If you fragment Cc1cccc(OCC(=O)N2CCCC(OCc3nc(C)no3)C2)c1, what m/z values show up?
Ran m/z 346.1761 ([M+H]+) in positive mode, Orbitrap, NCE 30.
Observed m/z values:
84.0804 ... 1.00 = C5H10N+;
96.0803 ... 0.51 = C6H10N+;
112.1114 ... 0.22 = C7H14N+;
121.0644 ... 0.99 = C8H9O+;
204.1381 ... 0.81 = C13H18NO+;
210.1232 ... 0.24 = C10H16N3O2+;
232.1331 ... 0.65 = C14H18NO2+;
346.1756 ... 0.33 = C18H24N3O4+
